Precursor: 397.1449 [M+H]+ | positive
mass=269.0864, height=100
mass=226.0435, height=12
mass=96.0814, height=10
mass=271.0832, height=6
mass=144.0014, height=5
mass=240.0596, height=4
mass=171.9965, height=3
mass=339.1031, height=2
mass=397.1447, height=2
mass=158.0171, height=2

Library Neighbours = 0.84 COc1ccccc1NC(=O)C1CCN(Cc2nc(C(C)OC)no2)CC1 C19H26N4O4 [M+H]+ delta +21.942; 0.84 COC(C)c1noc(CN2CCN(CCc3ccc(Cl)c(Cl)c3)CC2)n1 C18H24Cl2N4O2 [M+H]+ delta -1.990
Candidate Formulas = C18H22ClFN4O3 (+3.0 ppm), C16H24ClF3N4S (+3.5 ppm), C16H24N6O2S2 (-6.5 ppm), C9H21F4N8O3P (-8.6 ppm); 157 CHNOPSFCl formulas within 10 ppm
Formula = C18H22ClFN4O3
Fragments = 269.0864 C13H15ClFN2O+, 240.0596 C12H12ClFNO+, 226.0435 C11H10ClFNO+, 171.9965 C7H4ClFNO+, 144.0014 C6H4ClFN+, 96.0814 C6H10N+
Groups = amide; methoxy; tertiary amine; benzene ring; piperidine; aryl fluoride; aryl chloride
Smiles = COC(C)c1noc(CN2CCC(C(=O)Nc3ccc(F)c(Cl)c3)CC2)n1
Instrument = Bruker timsTOF Pro 2
Collision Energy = 20/40/60 eV combined
Ccs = 198.5
